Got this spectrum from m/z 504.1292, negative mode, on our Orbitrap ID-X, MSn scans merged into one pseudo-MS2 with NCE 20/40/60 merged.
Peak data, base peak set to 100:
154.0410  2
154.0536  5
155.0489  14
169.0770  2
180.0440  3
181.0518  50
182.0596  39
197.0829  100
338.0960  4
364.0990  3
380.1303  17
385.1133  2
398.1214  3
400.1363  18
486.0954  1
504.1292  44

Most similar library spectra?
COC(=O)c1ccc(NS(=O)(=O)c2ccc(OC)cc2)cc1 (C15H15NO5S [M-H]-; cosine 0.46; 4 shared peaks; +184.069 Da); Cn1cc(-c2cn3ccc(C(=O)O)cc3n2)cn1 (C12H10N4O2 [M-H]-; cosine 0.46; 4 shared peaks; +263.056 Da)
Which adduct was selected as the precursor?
[M-H]-
Monoisotopic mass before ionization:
505.1384
What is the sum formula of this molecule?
C26H21F2N5O2S
Ion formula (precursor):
C26H20F2N5O2S-
Which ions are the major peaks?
400.1363 C23H16F2N5-; 197.0829 C11H9N4-; 182.0596 C10H6N4-; 181.0518 C10H5N4-; 180.0440 C10H4N4-
Determine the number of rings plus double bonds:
18
Substructures:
aniline nitrogen; sulfonamide; benzene ring; imidazole; pyrazole; aryl fluoride
SMILES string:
Cn1cc(-c2ccc3c(c2)ncn3-c2cc(NS(=O)(=O)C3CC3)cc(-c3ccc(F)cc3F)c2)cn1
